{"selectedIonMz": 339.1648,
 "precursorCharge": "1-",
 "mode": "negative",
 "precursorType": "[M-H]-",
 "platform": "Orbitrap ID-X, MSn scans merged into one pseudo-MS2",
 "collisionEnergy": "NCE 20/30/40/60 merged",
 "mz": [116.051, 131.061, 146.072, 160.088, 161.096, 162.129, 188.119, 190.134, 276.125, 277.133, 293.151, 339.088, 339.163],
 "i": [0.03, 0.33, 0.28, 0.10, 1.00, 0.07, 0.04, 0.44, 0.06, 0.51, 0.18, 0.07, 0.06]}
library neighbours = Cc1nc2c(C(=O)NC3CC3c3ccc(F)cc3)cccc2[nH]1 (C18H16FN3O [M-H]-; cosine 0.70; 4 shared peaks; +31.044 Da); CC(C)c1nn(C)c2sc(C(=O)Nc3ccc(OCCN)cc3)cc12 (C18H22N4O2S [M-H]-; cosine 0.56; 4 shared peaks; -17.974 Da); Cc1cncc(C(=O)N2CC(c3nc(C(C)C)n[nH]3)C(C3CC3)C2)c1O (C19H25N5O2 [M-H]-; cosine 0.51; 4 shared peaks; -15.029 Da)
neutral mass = 340.1722
formula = C19H24N4S
precursor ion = C19H23N4S-
rdbe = 10
smiles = CCN(CC)c1ccc(C=NNC(=S)Nc2cccc(C)c2)cc1
